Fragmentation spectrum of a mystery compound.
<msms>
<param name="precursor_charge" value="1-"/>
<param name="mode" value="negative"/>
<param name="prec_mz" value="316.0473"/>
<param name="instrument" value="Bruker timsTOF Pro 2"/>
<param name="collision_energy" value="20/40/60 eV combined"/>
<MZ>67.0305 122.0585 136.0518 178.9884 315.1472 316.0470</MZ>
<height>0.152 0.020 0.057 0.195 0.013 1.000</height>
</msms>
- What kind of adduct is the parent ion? [M-H]-
- what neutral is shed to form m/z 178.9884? C6H7N3O
- From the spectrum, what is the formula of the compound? C13H11ClF3N3O
- RDBE: 8
- Canonical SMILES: O=C(NCCn1ccnc1)c1cc(Cl)cc(C(F)(F)F)c1
- Record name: 3-chloro-N-[2-(1H-imidazol-1-yl)ethyl]-5-(trifluoromethyl)benzamide
